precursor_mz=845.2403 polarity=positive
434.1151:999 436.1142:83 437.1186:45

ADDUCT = [2M+Na]+
FORMULA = C21H21N3O4S
INSTRUMENT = Bruker timsTOF Pro 2
COLLISION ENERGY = 60 eV
CCS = 284.1
